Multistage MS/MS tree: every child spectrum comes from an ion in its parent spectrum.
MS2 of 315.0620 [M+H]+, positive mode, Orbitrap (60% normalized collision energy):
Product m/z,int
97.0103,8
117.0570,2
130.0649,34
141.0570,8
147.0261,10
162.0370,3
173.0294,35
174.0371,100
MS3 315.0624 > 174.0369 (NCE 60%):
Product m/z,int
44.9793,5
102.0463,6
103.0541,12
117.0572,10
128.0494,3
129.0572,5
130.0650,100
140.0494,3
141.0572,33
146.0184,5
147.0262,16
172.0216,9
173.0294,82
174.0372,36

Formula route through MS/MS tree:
C16H15N2OS2+ -(C6H7NOS)-> C10H8NS+
Q: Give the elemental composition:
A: C16H14N2OS2
Q: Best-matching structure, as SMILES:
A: O=C(Cc1cccs1)NCc1cccnc1-c1ccsc1
